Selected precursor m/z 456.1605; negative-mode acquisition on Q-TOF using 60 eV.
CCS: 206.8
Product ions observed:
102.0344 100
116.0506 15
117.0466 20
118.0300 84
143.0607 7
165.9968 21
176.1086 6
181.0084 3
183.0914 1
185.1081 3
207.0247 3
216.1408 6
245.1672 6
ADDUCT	[M+HCOO]-
NEUTRAL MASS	411.1617
PRECURSOR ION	C23H26N3O5S-
FRAGMENTS	245.1672 C15H21N2O-; 216.1408 C14H18NO-; 176.1086 C11H14NO-; 165.9968 C7H4NO2S-; 102.0344 C7H4N-
FORMULA	C22H25N3O3S
RDBE	12
GROUPS	amide; nitrile; sulfonamide; benzene ring; piperidine
SMILES	c1cc(S(=O)(=O)N2CCC(C(=O)NCCCc3ccccc3)CC2)ccc1C#N
